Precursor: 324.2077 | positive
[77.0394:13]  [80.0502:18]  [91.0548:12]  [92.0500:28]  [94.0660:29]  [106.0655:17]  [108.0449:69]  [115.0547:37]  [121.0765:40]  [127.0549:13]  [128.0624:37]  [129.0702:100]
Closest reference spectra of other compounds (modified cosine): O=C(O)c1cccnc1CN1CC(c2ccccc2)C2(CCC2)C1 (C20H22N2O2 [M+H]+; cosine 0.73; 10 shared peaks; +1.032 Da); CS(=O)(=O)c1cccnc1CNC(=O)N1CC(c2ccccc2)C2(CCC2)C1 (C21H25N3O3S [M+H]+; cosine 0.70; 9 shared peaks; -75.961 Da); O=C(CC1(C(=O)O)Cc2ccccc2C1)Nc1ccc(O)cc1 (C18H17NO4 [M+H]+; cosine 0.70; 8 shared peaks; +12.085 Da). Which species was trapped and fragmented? [M+H]+. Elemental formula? C20H25N3O. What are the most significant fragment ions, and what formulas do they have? 129.0702 C10H9+; 128.0624 C10H8+; 121.0765 C7H9N2+; 115.0547 C9H7+; 108.0449 C6H6NO+. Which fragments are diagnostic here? 91.0548 = benzyl/tropylium; 77.0394 = phenyl. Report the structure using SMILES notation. CN(C)Cc1ccc(C(=O)N(C)C2CCc3ccccc3C2)cn1. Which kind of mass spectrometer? Bruker timsTOF Pro 2. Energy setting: 60 eV. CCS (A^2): 190.7.
